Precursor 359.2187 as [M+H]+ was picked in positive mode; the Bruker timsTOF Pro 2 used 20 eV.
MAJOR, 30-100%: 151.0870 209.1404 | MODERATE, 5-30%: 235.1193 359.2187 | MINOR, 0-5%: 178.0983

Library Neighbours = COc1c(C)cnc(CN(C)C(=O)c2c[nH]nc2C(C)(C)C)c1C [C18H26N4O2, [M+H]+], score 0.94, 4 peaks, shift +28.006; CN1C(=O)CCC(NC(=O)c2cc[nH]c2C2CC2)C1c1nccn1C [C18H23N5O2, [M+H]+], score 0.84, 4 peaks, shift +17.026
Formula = C18H26N6O2
Fragments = 235.1193 C11H15N4O2+, 209.1404 C10H17N4O+, 151.0870 C8H11N2O+
Rdbe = 9
Groups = amide, pyrrolidine, pyrazole
Smiles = CNC(=O)C1CN(C(=O)c2c(C)n[nH]c2C(C)C)CC1c1cnn(C)c1
